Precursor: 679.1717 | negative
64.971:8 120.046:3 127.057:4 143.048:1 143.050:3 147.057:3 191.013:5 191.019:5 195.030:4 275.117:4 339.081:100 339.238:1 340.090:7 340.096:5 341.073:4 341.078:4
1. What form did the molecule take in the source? [2M-H]-
2. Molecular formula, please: C18H16N2O3S
3. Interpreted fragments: 339.081 C18H15N2O3S-, 120.046 C7H6NO-, 64.971 HO2S-
4. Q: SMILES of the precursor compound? c12ccccc1cccc2S(=O)(=O)NCc1cccc(C(N)=O)c1
5. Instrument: Bruker timsTOF Pro 2
6. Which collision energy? 60 eV
